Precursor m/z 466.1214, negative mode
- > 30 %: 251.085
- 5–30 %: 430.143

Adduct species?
[M+Cl]-
What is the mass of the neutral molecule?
431.1515
State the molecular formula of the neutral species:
C21H25N3O5S
Label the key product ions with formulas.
430.143 C21H24N3O5S-
Structure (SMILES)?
COc1cc(NC(=O)N2CC3CC2CC3NS(=O)(=O)c2ccccc2)cc(OC)c1
Instrument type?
Orbitrap ID-X
Energy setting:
NCE 20%
